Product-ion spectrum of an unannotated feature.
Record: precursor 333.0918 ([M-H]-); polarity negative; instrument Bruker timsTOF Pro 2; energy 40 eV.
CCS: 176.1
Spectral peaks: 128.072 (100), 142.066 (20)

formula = C16H18N2O4S
smiles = CC1(C(=O)O)CCCN1S(=O)(=O)Cc1cccc2cccnc12
